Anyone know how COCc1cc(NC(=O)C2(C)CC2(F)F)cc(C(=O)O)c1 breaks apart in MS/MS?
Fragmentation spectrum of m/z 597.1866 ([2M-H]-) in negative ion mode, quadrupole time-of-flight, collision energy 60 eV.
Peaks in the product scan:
strong (>30%): 214.0888 234.0939
medium (5-30%): 114.0380 146.0615 154.0653 162.0576 182.0610 182.0648 186.0950 206.0452
Collision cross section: 246.6
